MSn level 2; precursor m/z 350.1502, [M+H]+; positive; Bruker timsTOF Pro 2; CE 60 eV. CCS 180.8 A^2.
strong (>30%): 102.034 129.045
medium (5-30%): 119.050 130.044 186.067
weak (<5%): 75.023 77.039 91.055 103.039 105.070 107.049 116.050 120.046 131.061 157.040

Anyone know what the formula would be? C20H19N3O3. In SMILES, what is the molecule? O=C(c1nncc2ccccc12)N1CC2(CCOCC2)C1c1ccco1.
